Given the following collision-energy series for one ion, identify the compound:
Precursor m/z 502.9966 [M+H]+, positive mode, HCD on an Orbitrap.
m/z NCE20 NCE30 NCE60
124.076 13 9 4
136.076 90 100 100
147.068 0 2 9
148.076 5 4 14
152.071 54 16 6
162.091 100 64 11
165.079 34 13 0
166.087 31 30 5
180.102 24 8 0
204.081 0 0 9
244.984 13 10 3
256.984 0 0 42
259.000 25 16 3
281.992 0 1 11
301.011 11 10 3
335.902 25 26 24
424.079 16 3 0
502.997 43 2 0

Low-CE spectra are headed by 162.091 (C10H12NO+); high-CE spectra are headed by 136.076 (C8H10NO+).
Which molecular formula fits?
C22H20Br2N2O2
SMILES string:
COc1cccc(NCC(O)Cn2c3ccc(Br)cc3c3cc(Br)ccc32)c1
What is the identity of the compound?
P7C3-OMe
